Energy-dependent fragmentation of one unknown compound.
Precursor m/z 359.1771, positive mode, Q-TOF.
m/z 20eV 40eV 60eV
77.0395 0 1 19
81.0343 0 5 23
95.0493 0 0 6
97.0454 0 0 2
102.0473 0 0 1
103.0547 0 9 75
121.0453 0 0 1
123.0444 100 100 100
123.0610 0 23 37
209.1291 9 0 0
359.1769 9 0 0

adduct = [M+H]+
formula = C20H23FN2O3
smiles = Cc1cc(C(=O)N2CCN(C(=O)C(C)c3ccccc3F)CC2)c(C)o1
